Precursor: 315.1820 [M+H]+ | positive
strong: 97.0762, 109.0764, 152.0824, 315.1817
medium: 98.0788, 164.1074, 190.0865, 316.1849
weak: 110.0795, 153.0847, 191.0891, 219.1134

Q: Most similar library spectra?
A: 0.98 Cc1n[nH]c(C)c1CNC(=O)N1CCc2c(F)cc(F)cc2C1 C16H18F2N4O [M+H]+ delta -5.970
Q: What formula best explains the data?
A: C17H22N4O2
Q: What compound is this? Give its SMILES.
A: COc1ccc2c(c1)CN(C(=O)NCc1cnn(C)c1C)CC2
Q: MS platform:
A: Bruker timsTOF Pro 2
Q: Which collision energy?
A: 20 eV
Q: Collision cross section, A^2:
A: 176.9
